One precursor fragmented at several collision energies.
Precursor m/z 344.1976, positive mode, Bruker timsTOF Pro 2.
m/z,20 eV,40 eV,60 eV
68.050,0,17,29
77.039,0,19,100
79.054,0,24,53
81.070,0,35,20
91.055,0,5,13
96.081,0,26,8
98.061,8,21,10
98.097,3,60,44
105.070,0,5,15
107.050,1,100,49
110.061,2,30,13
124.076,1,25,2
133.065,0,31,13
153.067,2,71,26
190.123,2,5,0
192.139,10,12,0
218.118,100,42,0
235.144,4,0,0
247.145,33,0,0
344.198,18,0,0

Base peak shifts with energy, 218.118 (C13H16NO2+) first, then 77.039 (C6H5+) at the top of the ramp.
adduct: [M+H]+
fragments: 247.145 C14H19N2O2+, 218.118 C13H16NO2+, 192.139 C12H18NO+, 153.067 C7H9N2O2+, 133.065 C9H9O+, 124.076 C7H10NO+, 110.061 C6H8NO+, 107.050 C7H7O+
formula: C19H25N3O3
name: N-[(3,5-dimethyl-1,2-oxazol-4-yl)methyl]-4-(phenoxymethyl)piperidine-1-carboxamide
smiles: Cc1noc(C)c1CNC(=O)N1CCC(COc2ccccc2)CC1
